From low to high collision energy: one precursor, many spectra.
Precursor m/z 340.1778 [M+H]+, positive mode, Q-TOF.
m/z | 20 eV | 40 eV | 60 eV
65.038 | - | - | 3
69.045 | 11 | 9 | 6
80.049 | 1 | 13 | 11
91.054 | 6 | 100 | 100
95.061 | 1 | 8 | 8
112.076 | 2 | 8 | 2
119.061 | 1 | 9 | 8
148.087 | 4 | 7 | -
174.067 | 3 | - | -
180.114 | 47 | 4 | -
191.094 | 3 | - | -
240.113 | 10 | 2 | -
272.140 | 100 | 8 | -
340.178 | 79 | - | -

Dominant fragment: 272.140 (C15H18N3O2+) at low energy, 91.054 (C7H7+) at high energy.
{"formula": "C18H21N5O2", "smiles": "COC1CC(c2ncc[nH]2)N(Cc2nc(Cc3ccccc3)no2)C1", "name": "3-benzyl-5-{[(4R)-2-(1H-imidazol-2-yl)-4-methoxypyrrolidin-1-yl]methyl}-1,2,4-oxadiazole"}
